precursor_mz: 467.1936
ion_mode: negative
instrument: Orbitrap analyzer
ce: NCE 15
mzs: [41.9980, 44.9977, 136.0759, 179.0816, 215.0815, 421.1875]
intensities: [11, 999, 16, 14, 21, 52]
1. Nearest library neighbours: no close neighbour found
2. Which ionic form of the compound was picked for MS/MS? [M+HCOO]-
3. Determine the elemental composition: C23H26N4O4
4. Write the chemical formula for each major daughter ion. 421.1875 C23H25N4O4-
5. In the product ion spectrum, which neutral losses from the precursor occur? CH2O2 (formic acid from the adduct) to 421.1875
6. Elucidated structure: CCOc1ccc(-c2ccc(=O)n(CCNC(=O)Nc3cc(C)ccc3OC)n2)cc1
